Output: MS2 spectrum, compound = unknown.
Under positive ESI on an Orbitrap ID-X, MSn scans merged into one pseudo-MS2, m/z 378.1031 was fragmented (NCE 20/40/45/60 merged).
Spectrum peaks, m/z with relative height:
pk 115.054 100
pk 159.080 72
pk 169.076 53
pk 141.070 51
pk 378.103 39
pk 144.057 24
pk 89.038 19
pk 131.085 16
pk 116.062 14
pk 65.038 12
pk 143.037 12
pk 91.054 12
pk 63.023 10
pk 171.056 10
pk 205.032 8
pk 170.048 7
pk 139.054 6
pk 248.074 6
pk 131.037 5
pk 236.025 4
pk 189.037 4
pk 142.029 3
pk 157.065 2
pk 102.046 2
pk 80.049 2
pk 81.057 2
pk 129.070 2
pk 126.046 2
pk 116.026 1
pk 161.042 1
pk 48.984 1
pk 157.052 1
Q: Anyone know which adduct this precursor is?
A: [M+H]+
Q: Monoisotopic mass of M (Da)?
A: 377.0965
Q: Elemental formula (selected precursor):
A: C18H21ClN3O2S+
Q: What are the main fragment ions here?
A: 205.032 C11H9O2S+; 143.037 C6H8ClN2+; 141.070 C11H9+
Q: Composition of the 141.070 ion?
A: C11H9+
Q: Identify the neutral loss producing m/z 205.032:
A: C7H12ClN3
Q: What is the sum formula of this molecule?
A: C18H20ClN3O2S
Q: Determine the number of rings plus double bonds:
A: 10
Q: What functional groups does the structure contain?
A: sulfonamide, benzene ring, pyrazole, aryl chloride
Q: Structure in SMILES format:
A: c1(C)c(Cl)c(C)nn1CCNS(=O)(=O)c1ccc2cc(C)ccc2c1
Q: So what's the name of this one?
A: N-[2-(4-chloro-3,5-dimethyl-1H-pyrazol-1-yl)ethyl]-6-methyl-2-naphthalenesulfonamide
